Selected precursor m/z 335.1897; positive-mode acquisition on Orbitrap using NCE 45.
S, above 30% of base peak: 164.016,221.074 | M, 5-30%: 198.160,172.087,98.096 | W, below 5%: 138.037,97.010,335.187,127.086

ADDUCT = [M+H]+
FORMULA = C17H26N4OS
SMILES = c12ccsc1cc(C(=O)NCCCN1CCN(CC)CC1)n2C
